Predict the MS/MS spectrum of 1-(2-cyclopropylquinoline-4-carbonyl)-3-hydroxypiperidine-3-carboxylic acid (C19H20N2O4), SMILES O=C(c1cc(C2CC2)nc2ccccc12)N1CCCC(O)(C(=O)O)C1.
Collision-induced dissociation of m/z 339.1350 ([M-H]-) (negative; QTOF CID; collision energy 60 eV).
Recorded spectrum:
Intense, 30-100%: 168.081 [C12H10N-] 166.066 [C12H8N-]
Moderate, 5-30%: 153.057
Faint, 0-5%: 124.041 [C6H6NO2-]
